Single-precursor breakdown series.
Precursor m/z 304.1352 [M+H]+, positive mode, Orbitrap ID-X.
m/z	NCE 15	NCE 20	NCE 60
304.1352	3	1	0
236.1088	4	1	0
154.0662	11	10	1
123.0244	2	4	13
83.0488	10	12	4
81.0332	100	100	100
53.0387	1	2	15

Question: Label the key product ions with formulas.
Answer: 154.0662 C8H9FNO+, 123.0244 C7H4FO+, 83.0488 C5H7O+, 81.0332 C5H5O+, 53.0387 C4H5+
Question: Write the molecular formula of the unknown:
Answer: C17H18FNO3
Question: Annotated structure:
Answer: O=C(c1ccccc1F)N(Cc1ccco1)C1CCOCC1
